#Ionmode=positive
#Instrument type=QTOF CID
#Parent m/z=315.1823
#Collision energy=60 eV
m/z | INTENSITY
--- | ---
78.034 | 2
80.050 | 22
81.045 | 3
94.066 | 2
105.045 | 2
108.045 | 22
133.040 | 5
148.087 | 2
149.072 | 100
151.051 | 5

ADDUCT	[M+H]+
FORMULA	C17H22N4O2
SMILES	CC(C)Oc1ccc(CNC(=O)c2cc(C3CC3)n(C)n2)cn1
